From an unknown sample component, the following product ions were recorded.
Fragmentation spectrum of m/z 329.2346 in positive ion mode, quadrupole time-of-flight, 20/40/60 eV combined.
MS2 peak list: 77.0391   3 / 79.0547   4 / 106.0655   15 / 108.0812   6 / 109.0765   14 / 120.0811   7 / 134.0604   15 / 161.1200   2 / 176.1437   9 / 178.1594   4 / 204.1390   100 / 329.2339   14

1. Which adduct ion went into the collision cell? [M+H]+
2. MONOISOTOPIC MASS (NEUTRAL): 328.2263
3. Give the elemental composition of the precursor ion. C19H29N4O+
4. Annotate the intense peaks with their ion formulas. 204.1390 C13H18NO+; 176.1437 C12H18N+; 134.0604 C8H8NO+; 109.0765 C6H9N2+; 106.0655 C7H8N+
5. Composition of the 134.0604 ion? C8H8NO+
6. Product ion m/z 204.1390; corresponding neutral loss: C6H11N3
7. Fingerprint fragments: 77.0391 = phenyl
8. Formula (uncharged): C19H28N4O
9. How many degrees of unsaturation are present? 8
10. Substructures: amide; aniline nitrogen; benzene ring; pyrazole
11. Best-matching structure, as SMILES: c1(NCC(C)(C)C)cccc(C(=O)NCCc2cnn(C)c2)c1C
12. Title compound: 3-[(2,2-dimethylpropyl)amino]-2-methyl-N-[2-(1-methyl-1H-pyrazol-4-yl)ethyl]benzamide
